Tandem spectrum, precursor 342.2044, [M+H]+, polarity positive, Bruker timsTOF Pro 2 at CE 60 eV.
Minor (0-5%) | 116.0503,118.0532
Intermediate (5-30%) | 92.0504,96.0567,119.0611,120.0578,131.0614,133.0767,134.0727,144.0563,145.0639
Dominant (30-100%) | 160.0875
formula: C17H23N7O
groups: amide, pyridine, pyrazole
smiles: Cc1cc(C(=O)NCCc2nncn2C(C)C)c2c(C)nn(C)c2n1
